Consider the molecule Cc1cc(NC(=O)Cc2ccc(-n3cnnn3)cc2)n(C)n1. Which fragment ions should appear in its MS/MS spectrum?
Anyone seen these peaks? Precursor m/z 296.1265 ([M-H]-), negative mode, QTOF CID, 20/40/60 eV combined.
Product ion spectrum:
[296.129, 18] [C14H14N7O-]|[268.120, 4]|[159.068, 55] [C8H7N4-]|[157.041, 2]|[131.062, 84]|[130.054, 100]|[104.051, 42] [C7H6N-]|[102.035, 3] [C7H4N-]
